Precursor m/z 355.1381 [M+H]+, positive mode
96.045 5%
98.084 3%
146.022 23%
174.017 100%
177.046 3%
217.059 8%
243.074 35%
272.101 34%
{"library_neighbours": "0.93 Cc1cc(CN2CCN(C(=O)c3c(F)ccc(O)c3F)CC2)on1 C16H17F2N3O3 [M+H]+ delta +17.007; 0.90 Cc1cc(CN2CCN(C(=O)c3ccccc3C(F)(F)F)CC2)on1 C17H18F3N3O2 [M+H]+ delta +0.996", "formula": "C16H17F3N4O2", "fragments": "272.101 C12H13F3N3O+; 243.074 C11H10F3N2O+; 174.017 C7H3F3NO+", "smiles": "Cc1cc(CN2CCN(C(=O)c3cccnc3C(F)(F)F)CC2)on1", "instrument": "Bruker timsTOF Pro 2", "collision_energy": "40 eV", "ccs": "180.8"}
